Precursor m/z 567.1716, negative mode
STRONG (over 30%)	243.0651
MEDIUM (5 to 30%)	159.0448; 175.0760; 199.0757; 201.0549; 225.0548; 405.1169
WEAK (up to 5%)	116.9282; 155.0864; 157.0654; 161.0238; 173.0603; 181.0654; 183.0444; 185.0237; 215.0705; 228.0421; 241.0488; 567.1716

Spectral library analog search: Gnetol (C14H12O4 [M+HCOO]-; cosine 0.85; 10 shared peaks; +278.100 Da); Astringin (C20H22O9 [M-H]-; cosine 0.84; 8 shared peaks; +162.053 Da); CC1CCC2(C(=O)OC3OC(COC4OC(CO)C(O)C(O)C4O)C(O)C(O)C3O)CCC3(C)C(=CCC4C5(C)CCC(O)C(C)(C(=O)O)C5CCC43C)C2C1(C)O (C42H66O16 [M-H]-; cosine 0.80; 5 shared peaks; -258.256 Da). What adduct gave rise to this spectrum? [M-H]-. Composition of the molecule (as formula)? C26H32O14. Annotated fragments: 405.1169 C20H21O9-, 243.0651 C14H11O4-, 225.0548 C14H9O3-, 201.0549 C12H9O3-, 199.0757 C13H11O2-. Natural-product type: Shikimates and Phenylpropanoids > Stilbenoids. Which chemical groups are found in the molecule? phenol; alcohol; glycoside; benzene ring. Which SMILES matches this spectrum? OCC1OC(Oc2cc(O)cc(C=Cc3ccc(OC4OC(CO)C(O)C(O)C4O)cc3O)c2)C(O)C(O)C1O. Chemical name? Mulberroside A. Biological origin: Morus alba, Morus nigra, Morus lhou. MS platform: Orbitrap ID-X. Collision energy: NCE 20/30/60 merged.
